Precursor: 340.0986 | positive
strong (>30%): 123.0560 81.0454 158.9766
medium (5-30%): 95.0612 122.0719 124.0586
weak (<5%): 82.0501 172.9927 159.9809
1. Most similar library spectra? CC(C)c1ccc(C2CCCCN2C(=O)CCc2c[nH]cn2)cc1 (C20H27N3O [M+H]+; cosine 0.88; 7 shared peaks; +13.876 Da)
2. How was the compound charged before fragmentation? [M+H]+
3. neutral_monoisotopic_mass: 339.0905
4. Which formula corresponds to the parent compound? C16H19Cl2N3O
5. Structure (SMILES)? CC(C)(Cc1ccc(Cl)cc1Cl)NC(=O)CCc1c[nH]cn1
6. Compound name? N-[1-(2,4-dichlorophenyl)-2-methylpropan-2-yl]-3-(1H-imidazol-4-yl)propanamide
7. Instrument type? Bruker timsTOF Pro 2
8. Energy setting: 40 eV
9. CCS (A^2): 177.1
